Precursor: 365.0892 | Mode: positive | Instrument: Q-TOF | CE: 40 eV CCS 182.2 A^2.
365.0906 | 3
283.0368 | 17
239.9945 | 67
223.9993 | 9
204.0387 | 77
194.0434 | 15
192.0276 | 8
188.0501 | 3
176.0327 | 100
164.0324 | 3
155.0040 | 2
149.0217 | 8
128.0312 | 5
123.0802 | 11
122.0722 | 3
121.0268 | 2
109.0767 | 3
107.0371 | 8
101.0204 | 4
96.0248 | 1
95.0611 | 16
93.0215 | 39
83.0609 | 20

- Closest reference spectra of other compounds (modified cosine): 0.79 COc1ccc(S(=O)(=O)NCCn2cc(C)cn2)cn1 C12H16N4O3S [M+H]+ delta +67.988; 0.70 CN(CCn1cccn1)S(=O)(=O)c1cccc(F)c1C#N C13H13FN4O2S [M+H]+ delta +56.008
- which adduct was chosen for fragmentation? [M+H]+
- Which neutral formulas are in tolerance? C13H15F3N4O3S (+0.6 ppm), C16H17FN4OS2 (-2.4 ppm), C13H20F4O3S2 (+8.0 ppm), C16H17F4O3P (-8.8 ppm), C10H11F3N8O4 (-9.9 ppm); 139 CHNOPSFCl formulas within 10 ppm
- Proposed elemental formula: C13H15F3N4O3S
- What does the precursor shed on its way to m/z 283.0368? C4H6N2
- Compound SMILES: Cc1cnn(CCNS(=O)(=O)c2ccc(OCC(F)(F)F)nc2)c1
- What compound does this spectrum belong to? N-[2-(4-methyl-1H-pyrazol-1-yl)ethyl]-6-(2,2,2-trifluoroethoxy)pyridine-3-sulfonamide
